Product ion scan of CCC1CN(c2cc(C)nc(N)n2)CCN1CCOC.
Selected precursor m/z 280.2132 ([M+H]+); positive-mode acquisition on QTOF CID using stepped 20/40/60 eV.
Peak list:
MZ: [280.214, 205.146, 179.130, 175.099, 151.099, 137.083, 110.072, 108.056]
ab: [100, 11, 9, 5, 21, 15, 4, 6]
